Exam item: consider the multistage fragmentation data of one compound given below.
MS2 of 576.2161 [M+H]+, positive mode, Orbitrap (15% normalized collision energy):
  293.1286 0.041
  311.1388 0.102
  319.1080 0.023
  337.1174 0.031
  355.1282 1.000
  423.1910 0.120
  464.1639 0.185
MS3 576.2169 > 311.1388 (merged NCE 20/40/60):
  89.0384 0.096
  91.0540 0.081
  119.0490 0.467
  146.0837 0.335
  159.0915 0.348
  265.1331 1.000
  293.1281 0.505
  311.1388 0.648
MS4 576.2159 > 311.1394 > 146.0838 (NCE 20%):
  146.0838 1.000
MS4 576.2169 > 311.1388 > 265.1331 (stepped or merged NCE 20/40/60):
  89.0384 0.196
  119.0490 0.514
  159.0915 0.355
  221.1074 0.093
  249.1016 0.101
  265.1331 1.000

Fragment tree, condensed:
C31H34N3O6S+ -(C13H15NO3S)-> C18H19N2O3+ -(C9H9O3)-> C9H10N2+
C31H34N3O6S+ -(C13H15NO3S)-> C18H19N2O3+ -(CH2O2)-> C17H17N2O+
{"formula": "C31H33N3O6S", "class": "Benzenoids > Benzene and substituted derivatives > Benzenesulfonamides", "smiles": "COc1cc(C(=O)NS(=O)(=O)c2ccccc2C)ccc1Cc1cn(C)c2ccc(NC(=O)OC3CCCC3)cc12", "name": "zafirlukast"}
